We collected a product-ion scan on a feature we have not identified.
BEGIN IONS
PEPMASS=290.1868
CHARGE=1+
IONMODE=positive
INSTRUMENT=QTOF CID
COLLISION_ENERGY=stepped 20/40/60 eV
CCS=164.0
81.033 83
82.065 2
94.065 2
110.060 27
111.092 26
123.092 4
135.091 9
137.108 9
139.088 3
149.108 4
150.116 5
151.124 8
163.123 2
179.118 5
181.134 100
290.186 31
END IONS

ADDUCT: [M+H]+
NEUTRAL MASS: 289.1790
PRECURSOR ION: C16H24N3O2+
FRAGMENTS: 181.134 C10H17N2O+, 179.118 C10H15N2O+, 151.124 C9H15N2+, 137.108 C8H13N2+, 135.091 C8H11N2+, 111.092 C6H11N2+, 110.060 C6H8NO+, 81.033 C5H5O+
FORMULA: C16H23N3O2
RDBE: 7
GROUPS: secondary amine, furan, pyrazole
SMILES: Cc1nn(C)c(C)c1C1OCCC1CNCc1ccco1
